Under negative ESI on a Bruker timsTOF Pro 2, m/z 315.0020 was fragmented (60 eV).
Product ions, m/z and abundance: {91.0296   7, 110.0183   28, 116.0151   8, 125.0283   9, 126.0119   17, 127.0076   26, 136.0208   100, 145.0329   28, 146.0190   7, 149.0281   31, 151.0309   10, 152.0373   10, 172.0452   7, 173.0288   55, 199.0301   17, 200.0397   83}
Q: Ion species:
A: [M-H]-
Q: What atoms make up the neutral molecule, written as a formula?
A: C12H10ClFN2O3S
Q: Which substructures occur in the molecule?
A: methoxy; sulfonamide; benzene ring; pyridine; aryl fluoride; aryl chloride
Q: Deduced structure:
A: c1cc(F)c(OC)cc1S(=O)(=O)Nc1ccc(Cl)cn1
